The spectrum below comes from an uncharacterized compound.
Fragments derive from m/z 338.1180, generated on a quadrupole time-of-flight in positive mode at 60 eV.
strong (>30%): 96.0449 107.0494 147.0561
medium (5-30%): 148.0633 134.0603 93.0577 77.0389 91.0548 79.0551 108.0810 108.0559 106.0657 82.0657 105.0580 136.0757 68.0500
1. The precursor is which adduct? [M+H]+
2. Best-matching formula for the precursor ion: C15H20N3O4S+
3. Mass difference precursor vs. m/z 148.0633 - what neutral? C7H12NO3S
4. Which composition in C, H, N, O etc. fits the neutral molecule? C15H19N3O4S
5. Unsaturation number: 8
6. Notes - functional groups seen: methoxy, secondary amine, benzene ring
7. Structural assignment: COc1cc(C)ccc1-c1noc(CC2CNCCS2(=O)=O)n1
